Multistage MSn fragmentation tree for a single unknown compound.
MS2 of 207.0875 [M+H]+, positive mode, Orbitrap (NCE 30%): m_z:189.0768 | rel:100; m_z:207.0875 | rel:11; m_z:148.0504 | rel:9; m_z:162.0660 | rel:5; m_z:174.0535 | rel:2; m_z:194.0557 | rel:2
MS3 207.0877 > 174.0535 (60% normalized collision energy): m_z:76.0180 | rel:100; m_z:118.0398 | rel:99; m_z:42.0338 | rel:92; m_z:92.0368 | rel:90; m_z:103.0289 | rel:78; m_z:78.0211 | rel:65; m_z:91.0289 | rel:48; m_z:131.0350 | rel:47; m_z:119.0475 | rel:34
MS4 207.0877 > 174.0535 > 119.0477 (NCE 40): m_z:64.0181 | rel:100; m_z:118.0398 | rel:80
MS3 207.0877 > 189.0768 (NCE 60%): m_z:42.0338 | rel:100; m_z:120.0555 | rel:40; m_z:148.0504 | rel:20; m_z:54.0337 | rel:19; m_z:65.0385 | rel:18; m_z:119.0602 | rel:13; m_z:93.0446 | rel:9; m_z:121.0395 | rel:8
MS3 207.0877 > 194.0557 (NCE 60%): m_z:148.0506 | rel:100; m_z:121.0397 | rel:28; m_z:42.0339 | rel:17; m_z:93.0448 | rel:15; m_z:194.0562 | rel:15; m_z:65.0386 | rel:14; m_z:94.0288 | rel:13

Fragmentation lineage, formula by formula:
C9H11N4O2+ -(CH5O)-> C8H6N4O+ -(C2HNO)-> C6H5N3+
C9H11N4O2+ -(H2O)-> C9H9N4O+
FORMULA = C9H10N4O2
SMILES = Cn1cc(-c2nn(C)cc2C(=O)O)cn1
